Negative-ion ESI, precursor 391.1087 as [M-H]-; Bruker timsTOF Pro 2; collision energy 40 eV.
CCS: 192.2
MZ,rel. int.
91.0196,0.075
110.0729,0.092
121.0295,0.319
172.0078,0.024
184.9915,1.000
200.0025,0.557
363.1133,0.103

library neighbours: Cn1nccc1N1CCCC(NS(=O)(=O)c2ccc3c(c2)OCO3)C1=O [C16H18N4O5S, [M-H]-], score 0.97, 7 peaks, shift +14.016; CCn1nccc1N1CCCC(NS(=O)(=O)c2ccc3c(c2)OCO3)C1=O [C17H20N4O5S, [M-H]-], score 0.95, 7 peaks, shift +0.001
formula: C17H20N4O5S
neutral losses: CO (carbon monoxide) to 363.1133
smiles: c1c(S(=O)(=O)NC2CCCN(c3cc(C)nn3C)C2=O)ccc2c1OCO2
name: N-[1-(1,3-dimethyl-1H-pyrazol-5-yl)-2-oxopiperidin-3-yl]-1,3-dioxaindane-5-sulfonamide
